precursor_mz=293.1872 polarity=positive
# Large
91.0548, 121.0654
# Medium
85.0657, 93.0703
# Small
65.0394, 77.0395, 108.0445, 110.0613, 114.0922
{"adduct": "[M+H]+", "formula": "C16H24N2O3", "precursor_ion": "C16H25N2O3+", "fragments": "121.0654 C8H9O+, 93.0703 C7H9+, 91.0548 C7H7+, 85.0657 C5H9O+", "smiles": "COc1ccccc1CN(C)C(=O)C1(OC)CCNCC1", "instrument": "Bruker timsTOF Pro 2", "collision_energy": "40 eV"}
